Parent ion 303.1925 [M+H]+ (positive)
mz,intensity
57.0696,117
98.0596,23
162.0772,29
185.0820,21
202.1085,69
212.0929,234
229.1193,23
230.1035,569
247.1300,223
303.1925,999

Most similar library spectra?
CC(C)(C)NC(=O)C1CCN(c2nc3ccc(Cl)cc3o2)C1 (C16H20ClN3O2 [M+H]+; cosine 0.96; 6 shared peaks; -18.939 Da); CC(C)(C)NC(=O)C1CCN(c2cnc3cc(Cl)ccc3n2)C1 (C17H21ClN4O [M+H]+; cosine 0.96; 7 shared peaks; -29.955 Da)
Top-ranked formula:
C15H22N6O
Label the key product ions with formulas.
247.1300 C11H15N6O+; 230.1035 C11H12N5O+; 212.0929 C11H10N5+; 202.1085 C10H12N5+; 57.0696 C4H9+
Substructures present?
amide, pyrrolidine, pyrazole, pyrimidine
Canonical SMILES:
Cn1ncc2c(N3CCC(C(=O)NC(C)(C)C)C3)ncnc21
What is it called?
N-tert-butyl-1-{1-methyl-1H-pyrazolo[3,4-d]pyrimidin-4-yl}pyrrolidine-3-carboxamide
MS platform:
Orbitrap ID-X
Energy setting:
merged NCE 20/45/60
